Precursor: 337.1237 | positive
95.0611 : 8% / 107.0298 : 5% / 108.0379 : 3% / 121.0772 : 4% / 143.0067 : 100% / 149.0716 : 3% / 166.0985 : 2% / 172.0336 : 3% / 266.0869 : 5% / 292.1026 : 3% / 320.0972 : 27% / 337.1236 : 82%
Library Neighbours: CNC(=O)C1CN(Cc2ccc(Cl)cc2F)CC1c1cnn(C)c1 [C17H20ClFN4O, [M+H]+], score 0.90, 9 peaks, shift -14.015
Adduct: [M+H]+
Formula: C16H18ClFN4O
Precursor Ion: C16H19ClFN4O+
Fragments: 320.0972 C16H16ClFN3O+; 266.0869 C13H14ClFN3+; 143.0067 C7H5ClF+; 108.0379 C7H5F+; 107.0298 C7H4F+
Groups: amide; tertiary amine; benzene ring; pyrrolidine; pyrazole; aryl fluoride; aryl chloride
Smiles: Cn1cc(C2CN(Cc3c(F)cccc3Cl)CC2C(N)=O)cn1
Name: (3R,4S)-1-[(2-chloro-6-fluorophenyl)methyl]-4-(1-methyl-1H-pyrazol-4-yl)pyrrolidine-3-carboxamide
Instrument: Bruker timsTOF Pro 2
Collision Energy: 20/40/60 eV combined
Ccs: 175.1
